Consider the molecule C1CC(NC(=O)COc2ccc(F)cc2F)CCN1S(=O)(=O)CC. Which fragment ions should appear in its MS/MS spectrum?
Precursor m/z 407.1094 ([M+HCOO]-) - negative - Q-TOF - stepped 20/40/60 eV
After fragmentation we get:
+++ (30-100%): 313.1026 [C14H18FN2O3S-]	341.0979 [C15H18FN2O4S-]
++ (5-30%): 93.0008 [C2H5O2S-]	110.0406	129.0161 [C6H3F2O-]	164.0878 [C10H11FN-]	166.0307 [C8H5FNO2-]	193.1141	221.1094 [C12H14FN2O-]	361.1030 [C15H19F2N2O4S-]
+ (0-5%): 136.0571 [C8H7FN-]	138.0359 [C7H5FNO-]
Ion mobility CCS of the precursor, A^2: 187.0
